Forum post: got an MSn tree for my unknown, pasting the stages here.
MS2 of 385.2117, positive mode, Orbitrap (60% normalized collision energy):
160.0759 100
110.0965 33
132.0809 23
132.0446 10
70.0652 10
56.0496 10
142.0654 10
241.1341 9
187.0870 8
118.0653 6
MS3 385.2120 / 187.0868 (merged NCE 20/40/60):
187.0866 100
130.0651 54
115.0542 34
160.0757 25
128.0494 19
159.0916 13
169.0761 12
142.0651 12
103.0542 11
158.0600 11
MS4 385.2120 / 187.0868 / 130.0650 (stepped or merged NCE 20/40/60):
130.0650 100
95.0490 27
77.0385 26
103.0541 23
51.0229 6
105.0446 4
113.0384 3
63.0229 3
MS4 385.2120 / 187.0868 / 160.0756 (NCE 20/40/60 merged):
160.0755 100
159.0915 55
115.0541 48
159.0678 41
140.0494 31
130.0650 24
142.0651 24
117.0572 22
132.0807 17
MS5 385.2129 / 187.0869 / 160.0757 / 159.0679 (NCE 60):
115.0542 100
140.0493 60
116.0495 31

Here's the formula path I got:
C22H29N2O4+, minus C11H18O3 gives C11H11N2O+, minus C2H3NO gives C9H8N+
C22H29N2O4+, minus C11H18O3 gives C11H11N2O+, minus CHN gives C10H10NO+, minus H gives C10H9NO+
Q: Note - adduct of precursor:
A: [M+H]+
Q: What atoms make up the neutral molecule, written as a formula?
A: C22H28N2O4
Q: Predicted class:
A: Indolizidines
Q: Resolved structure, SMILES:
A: CCC1CN2CCC3(C(=O)Nc4ccccc43)C2CC1C(=COC)C(=O)OC
